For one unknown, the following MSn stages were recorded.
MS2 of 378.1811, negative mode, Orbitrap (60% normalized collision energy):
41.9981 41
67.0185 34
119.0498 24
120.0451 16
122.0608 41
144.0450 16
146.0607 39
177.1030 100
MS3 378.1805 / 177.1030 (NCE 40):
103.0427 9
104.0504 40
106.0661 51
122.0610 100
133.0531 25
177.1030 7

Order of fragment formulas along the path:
C22H24N3O3-, minus C12H11NO2 gives C10H13N2O-
Precursor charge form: [M-H]-
Formula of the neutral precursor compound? C22H25N3O3
Structural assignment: CN(C)C(=O)Cc1ccc(NC(=O)C2CCCN2C(=O)c2ccccc2)cc1
